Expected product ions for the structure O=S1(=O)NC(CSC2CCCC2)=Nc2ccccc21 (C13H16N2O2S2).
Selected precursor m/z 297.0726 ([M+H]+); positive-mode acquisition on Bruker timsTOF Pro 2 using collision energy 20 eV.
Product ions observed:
156.012 : 7 <C6H6NO2S+>
229.011 : 100 <C8H9N2O2S2+>
231.007 : 9
297.073 : 14 <C13H17N2O2S2+>
CCS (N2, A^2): 165.9
